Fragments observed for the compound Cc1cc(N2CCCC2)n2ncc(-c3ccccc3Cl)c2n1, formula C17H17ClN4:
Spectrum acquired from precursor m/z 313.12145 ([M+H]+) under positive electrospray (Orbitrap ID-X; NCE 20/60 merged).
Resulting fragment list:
strong (>30%): 313.12142 [C17H18ClN4+]
medium (5-30%): 223.11101 235.09896 251.14252 277.14595 [C17H17N4+]
weak (<5%): 96.08073 208.08762 [C13H10N3+] 209.09542 [C13H11N3+] 222.10306 249.11434 [C15H13N4+] 250.12299 [C15H14N4+] 278.15377 [C17H18N4+] 286.11178
